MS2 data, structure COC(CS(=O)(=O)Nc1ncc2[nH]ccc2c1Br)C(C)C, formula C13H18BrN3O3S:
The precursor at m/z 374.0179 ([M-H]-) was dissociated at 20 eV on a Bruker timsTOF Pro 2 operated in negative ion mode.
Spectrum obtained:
# BIG PEAKS (> 30 %)
165.0584 [C6H13O3S-] 341.9921 [C12H13BrN3O2S-] 374.0180 [C13H17BrN3O3S-]
# MID-SIZE PEAKS (5–30 %)
208.9599
# SMALL PEAKS (≤ 5 %)
78.9198 [Br-] 133.0320 [C5H9O2S-] 146.0342
